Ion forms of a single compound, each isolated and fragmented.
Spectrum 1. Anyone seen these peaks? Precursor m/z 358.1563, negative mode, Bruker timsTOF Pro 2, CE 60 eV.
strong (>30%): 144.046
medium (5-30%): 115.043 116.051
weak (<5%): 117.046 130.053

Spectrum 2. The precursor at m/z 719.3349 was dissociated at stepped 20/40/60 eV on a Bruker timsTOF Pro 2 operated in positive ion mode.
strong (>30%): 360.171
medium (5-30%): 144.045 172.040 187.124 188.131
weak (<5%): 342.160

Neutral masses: 359.1636 from 358.1563 as [M-H]-, 359.1638 from 719.3349 as [2M+H]+.
{"formula": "C22H21N3O2", "fragments": "from the [M-H]- precursor, 144.046 C9H6NO-; 116.051 C8H6N-; 115.043 C8H5N-", "name": "3-{5H,6H,6aH,7H,8H,9H,10H-pyrido[1,2-a]quinoxaline-5-carbonyl}-1,2-dihydroisoquinolin-1-one", "smiles": "O=C(c1cc2ccccc2c(=O)[nH]1)N1CC2CCCCN2c2ccccc21"}
